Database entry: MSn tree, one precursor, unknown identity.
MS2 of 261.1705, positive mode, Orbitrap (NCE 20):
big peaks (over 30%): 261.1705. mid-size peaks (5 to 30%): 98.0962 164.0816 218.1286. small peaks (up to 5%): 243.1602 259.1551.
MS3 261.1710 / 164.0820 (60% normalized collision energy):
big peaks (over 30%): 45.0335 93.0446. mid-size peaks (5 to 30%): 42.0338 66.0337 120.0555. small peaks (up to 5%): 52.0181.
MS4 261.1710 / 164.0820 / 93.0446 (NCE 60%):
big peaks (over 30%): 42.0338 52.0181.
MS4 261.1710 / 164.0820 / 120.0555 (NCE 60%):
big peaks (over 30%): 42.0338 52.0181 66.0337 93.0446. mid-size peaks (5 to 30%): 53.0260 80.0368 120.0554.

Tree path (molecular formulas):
C14H21N4O+, minus C6H11N gives C8H10N3O+, minus C3H5NO gives C5H5N2+
C14H21N4O+, minus C6H11N gives C8H10N3O+, minus C2H4O gives C6H6N3+
1. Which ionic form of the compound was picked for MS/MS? [M+H]+
2. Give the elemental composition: C14H20N4O
3. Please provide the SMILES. Cc1nccc(C(=O)N2CCN3CCCCC3C2)n1
